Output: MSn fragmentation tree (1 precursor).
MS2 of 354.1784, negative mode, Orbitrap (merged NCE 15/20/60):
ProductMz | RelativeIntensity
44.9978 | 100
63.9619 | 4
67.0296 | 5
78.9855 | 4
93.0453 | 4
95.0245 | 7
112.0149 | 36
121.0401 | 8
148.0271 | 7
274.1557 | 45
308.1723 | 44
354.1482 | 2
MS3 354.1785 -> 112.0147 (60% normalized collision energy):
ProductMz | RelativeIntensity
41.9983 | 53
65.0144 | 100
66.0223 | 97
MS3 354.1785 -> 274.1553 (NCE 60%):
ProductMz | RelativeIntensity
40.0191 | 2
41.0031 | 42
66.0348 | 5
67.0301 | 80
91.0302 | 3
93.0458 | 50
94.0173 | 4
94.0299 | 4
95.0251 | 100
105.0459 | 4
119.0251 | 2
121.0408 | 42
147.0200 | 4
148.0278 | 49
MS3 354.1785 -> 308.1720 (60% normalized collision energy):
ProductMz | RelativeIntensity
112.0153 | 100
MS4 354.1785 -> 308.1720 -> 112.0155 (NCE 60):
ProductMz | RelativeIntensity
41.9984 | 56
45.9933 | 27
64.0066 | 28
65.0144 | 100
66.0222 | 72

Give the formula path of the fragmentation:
C15H24N5O5- -(C12H22N2O3)-> C3H2N3O2-
C15H24N5O5- -(CH2O2)-> C14H22N5O3- -(C11H20N2O)-> C3H2N3O2-
{"adduct": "[M+HCOO]-", "formula": "C14H23N5O3", "smiles": "c1([N+](=O)[O-])cnn(CCC(=O)NCC(C)(C)N2CCCC2)c1"}
